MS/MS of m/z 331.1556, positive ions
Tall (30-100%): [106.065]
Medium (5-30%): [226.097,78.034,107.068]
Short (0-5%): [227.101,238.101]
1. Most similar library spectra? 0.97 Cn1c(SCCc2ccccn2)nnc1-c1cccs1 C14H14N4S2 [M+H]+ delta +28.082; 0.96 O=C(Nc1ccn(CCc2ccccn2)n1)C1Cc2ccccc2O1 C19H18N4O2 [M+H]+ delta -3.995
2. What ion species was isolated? [M+H-H2O]+
3. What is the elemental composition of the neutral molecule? C20H20N4O2
4. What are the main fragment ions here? 226.097 C13H12N3O+, 106.065 C7H8N+, 78.034 C5H4N+
5. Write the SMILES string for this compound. O=C(Nc1ccccc1NCCc1ccccn1)c1ccc(C)[nH]c1=O
6. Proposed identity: 6-methyl-2-oxo-N-(2-{[2-(pyridin-2-yl)ethyl]amino}phenyl)-1,2-dihydropyridine-3-carboxamide
7. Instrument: Bruker timsTOF Pro 2
8. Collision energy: 40 eV
9. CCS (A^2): 175.6
